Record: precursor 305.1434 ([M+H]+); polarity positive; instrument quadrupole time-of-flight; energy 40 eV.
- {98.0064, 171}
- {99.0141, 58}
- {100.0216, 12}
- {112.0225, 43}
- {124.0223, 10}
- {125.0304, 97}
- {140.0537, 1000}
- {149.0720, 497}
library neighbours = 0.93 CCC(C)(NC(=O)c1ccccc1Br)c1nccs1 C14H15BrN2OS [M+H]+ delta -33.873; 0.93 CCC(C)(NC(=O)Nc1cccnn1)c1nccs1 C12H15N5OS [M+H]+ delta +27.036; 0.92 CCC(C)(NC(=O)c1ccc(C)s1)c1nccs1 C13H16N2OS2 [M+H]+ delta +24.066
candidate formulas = C15H20N4OS (+1.1 ppm), C9H22F2N4O3S (-6.4 ppm), C15H17FN4O2 (+8.4 ppm); 32 CHNOPSFCl formulas within 10 ppm
formula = C15H20N4OS
fragments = 149.0720 C8H9N2O+; 140.0537 C7H10NS+; 125.0304 C6H7NS+; 112.0225 C5H6NS+
rdbe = 8
smiles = C1CC1c1cc(C(=O)NC(C)(CC)c2nccs2)nn1C
